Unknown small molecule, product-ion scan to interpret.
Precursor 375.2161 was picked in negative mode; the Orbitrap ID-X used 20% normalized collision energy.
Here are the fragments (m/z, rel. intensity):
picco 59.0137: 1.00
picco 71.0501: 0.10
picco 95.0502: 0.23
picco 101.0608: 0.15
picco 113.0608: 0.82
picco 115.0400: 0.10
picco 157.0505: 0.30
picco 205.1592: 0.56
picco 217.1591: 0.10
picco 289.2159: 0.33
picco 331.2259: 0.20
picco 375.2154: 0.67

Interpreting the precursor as [M-H]- gives M = 375.2161 + 1.0073, i.e. 376.2234 Da.
Entry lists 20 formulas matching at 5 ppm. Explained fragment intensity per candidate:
C15H29FN6O4 -0.1 ppm, 100%
C16H33N4O4P -1.5 ppm, 100%
C20H31F3O3 +2.3 ppm, 92%
C20H34F2O2S -3.7 ppm, 100%
C22H32O5 -4.2 ppm, 100%
Tie-break: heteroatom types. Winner C22H32O5 (-4.2 ppm, RDBE 7); runner-up C15H29FN6O4 needs more element kinds.
Which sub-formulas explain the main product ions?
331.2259 C21H31O3-, loss of carbon dioxide (CO2)
289.2159 C19H29O2-, loss of C3H2O3
205.1592 C14H21O-, loss of C8H10O4
157.0505 C7H9O4-, loss of C15H22O
113.0608 C6H9O2-, loss of C16H22O3
95.0502 C6H7O-, loss of C16H24O4
59.0137 C2H3O2-, loss of C20H28O3; acetate or sugar cross-ring ion
The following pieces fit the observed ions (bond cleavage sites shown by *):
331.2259 *C=C(CCC1C(C)=CC(=O)C2C(C)(C)CCCC12C)COC(C)=O
289.2159 *C=C(CCC1C(C)=CC(=O)C2C(C)(C)CCCC12C)CO*
205.1592 *C1C(C)=CC(=O)C2C(C)(C)CCCC12C
157.0505 *CC(=CC(=O)O)COC(C)=O
Biosynthetic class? Terpenoids; Diterpenoids
Organisms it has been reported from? Acritopappus confertus
Identification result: 16-Acetoxy-6-oxo-7,13-labdadien-15-oic acid (C22H32O5) with SMILES CC(=O)OCC(=CC(=O)O)CCC1C(C)=CC(=O)C2C(C)(C)CCCC12C.
